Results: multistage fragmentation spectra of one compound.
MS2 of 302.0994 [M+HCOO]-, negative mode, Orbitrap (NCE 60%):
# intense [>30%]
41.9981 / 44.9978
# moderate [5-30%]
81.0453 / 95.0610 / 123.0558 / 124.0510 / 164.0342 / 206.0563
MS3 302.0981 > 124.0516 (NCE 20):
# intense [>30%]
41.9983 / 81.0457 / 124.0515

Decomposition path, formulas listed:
C11H16N3O7- -(C6H10O6)-> C5H6N3O-
formula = C10H15N3O5
smiles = Cc1cn(C2OC(CO)C(O)C2O)c(=O)nc1N
name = 5-Methylcytidine
